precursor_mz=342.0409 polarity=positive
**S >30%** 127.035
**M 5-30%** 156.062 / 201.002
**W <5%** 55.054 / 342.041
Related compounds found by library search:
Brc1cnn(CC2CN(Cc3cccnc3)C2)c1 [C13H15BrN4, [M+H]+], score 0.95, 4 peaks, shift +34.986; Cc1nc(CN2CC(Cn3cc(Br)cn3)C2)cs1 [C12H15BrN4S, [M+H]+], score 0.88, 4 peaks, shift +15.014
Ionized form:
[M+H]+
Monoisotopic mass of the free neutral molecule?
341.0339
What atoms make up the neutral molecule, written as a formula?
C14H14BrF2N3
Fragment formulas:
201.002 C7H10BrN2+; 156.062 C8H8F2N+; 127.035 C7H5F2+
Translate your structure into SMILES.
Fc1ccc(CN2CC(Cn3cc(Br)cn3)C2)cc1F
So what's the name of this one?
4-bromo-1-({1-[(3,4-difluorophenyl)methyl]azetidin-3-yl}methyl)-1H-pyrazole
Instrument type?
Orbitrap ID-X
CE:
45% (normalized)
